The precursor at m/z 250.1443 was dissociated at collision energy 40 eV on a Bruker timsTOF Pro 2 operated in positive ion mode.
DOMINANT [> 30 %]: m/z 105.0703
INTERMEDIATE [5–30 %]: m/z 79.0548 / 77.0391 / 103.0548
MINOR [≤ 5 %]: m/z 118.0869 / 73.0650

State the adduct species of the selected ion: [M+H]+. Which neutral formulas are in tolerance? C14H19NO3 (+2.1 ppm), C11H20FNO4 (-2.5 ppm), C12H21F2NS (+3.0 ppm), C7H16FN7O2 (+8.3 ppm); 8 CHNOPSFCl formulas within 10 ppm. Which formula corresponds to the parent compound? C14H19NO3. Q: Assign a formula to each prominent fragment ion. 105.0703 C8H9+, 79.0548 C6H7+, 77.0391 C6H5+. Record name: methyl 2-methyl-2-[2-(2-methylphenyl)acetamido]propanoate. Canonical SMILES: COC(=O)C(C)(C)NC(=O)Cc1ccccc1C.
